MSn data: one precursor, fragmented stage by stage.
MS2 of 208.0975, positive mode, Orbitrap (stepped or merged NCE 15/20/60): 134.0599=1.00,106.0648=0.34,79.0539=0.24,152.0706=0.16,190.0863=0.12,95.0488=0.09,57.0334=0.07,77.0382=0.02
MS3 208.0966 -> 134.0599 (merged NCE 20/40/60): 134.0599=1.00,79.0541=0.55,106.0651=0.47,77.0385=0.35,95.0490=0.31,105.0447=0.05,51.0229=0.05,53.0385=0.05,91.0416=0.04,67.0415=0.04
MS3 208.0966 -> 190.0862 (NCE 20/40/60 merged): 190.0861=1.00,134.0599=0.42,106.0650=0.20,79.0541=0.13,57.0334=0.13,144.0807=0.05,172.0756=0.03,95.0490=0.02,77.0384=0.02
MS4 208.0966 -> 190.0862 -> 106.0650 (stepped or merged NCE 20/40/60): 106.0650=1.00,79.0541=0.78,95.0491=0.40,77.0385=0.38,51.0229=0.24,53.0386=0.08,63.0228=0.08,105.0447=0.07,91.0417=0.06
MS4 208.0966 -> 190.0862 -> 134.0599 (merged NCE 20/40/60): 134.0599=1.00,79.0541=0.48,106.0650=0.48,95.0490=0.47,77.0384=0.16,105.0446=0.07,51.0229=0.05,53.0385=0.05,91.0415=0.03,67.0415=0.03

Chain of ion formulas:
C11H14NO3+ -(C3H6O2)-> C8H8NO+
C11H14NO3+ -(H2O)-> C11H12NO2+ -(C4H4O2)-> C7H8N+
C11H14NO3+ -(H2O)-> C11H12NO2+ -(C3H4O)-> C8H8NO+
{"adduct": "[M+H]+", "formula": "C11H13NO3", "smiles": "O=C(CC)Nc1ccc(C)cc1C(=O)O"}
